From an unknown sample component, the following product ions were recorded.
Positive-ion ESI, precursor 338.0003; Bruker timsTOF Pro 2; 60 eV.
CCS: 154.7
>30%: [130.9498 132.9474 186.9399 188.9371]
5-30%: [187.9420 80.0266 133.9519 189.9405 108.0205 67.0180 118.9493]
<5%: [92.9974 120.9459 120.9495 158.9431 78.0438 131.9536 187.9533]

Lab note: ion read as [M+H-NH3]+, so M = 338.0003 + 16.0193 = 354.0196 Da.
Allowing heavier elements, C12H14BrF3N2O2 fits at +1.4 ppm (RDBE 5).
Fragments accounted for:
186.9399 C6H4BrO2+, loss of C6H8F3N
130.9498 C4H4Br+, loss of C8H8F3NO2
118.9493 C3H4Br+, loss of C9H8F3NO2
108.0205 C6H4O2+, loss of C6H8BrF3N
Record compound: 1-(5-bromo-3-methylfuran-2-carbonyl)-6-(trifluoromethyl)piperidin-3-amine [C12H14BrF3N2O2] Cc1cc(Br)oc1C(=O)N1CC(N)CCC1C(F)(F)F
